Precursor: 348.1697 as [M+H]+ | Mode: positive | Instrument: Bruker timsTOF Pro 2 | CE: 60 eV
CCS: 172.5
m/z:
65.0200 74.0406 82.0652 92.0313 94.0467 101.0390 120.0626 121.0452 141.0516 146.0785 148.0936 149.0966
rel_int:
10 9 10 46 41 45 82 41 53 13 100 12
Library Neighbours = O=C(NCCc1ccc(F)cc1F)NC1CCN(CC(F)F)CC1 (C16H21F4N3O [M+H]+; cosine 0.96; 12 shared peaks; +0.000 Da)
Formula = C16H21F4N3O
Smiles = O=C(NCCc1c(F)cccc1F)NC1CCN(CC(F)F)CC1
